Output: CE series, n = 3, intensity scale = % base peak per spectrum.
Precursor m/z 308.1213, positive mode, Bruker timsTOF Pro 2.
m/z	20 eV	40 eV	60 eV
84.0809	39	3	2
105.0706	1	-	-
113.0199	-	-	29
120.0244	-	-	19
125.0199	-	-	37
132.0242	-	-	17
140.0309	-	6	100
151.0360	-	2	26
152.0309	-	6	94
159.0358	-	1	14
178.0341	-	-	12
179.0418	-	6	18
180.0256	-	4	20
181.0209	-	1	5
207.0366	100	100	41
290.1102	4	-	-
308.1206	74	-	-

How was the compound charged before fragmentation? [M+H]+. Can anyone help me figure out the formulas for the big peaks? 207.0366 C10H5F2N2O+, 179.0418 C9H5F2N2+, 178.0341 C9H4F2N2+, 159.0358 C9H4FN2+, 113.0199 C6H3F2+, 84.0809 C5H10N+. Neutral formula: C15H15F2N3O2. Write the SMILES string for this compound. c1(F)ccc(-n2cc(C(=O)N3CCCC3CO)cn2)c(F)c1. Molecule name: {1-[1-(2,4-difluorophenyl)-1H-pyrazole-4-carbonyl]pyrrolidin-2-yl}methanol.
